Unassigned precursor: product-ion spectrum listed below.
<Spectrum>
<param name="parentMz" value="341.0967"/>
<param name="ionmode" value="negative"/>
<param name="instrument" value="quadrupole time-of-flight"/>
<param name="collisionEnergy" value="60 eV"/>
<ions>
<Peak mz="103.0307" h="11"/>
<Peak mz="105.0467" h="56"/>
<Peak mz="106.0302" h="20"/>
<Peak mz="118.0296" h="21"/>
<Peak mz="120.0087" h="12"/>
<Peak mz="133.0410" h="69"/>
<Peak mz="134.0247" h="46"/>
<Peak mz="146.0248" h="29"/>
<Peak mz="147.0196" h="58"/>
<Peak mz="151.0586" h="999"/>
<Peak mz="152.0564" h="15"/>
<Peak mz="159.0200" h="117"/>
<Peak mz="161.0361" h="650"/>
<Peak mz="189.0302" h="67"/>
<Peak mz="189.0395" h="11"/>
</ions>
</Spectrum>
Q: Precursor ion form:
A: [M-H]-
Q: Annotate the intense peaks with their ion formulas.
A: 189.0302 C9H5N2O3-, 161.0361 C8H5N2O2-, 159.0200 C8H3N2O2-, 151.0586 C9H11S-, 147.0196 C7H3N2O2-, 134.0247 C7H4NO2-, 133.0410 C7H5N2O-, 105.0467 C6H5N2-
Q: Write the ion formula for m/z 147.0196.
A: C7H3N2O2-
Q: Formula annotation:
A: C18H18N2O3S
Q: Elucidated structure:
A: c12ccc(NC(=O)c3cc4c(s3)CCCCC4)cc1NC(=O)CO2
